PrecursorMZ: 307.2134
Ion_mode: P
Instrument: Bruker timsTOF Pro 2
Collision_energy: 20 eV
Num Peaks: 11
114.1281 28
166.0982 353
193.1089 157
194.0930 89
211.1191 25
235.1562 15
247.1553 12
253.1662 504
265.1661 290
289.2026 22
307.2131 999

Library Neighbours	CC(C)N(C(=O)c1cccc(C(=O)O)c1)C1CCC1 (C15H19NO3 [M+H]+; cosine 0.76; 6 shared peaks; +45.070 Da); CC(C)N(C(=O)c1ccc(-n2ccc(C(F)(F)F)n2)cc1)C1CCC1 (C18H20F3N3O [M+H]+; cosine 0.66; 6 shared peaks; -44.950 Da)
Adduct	[M+H]+
Candidate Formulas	C16H26N4O2 (+1.8 ppm), C16H34OS2 (+3.3 ppm), C15H31ClN2O2 (-4.2 ppm), C15H30O6 (+6.2 ppm); 11 CHNOPSFCl formulas within 10 ppm
Formula	C16H26N4O2
Groups	amide
Smiles	c12nn(CC(=O)N(C(C)C)C3CCC3)c(=O)n1CCCCC2
